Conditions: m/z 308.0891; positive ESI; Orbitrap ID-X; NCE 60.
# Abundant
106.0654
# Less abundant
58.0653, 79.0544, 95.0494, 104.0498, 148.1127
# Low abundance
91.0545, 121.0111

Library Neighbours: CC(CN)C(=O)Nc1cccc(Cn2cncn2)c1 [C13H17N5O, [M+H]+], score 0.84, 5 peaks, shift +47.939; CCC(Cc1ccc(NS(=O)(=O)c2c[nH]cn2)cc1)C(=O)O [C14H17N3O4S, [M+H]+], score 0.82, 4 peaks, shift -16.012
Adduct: [M+H]+
Neutral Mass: 307.0813
Formula: C14H17N3OS2
Diagnostic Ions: 91.0545 = benzyl/tropylium
Smiles: c1(C)nnc(SC(C(=O)NC(C)C)c2ccccc2)s1
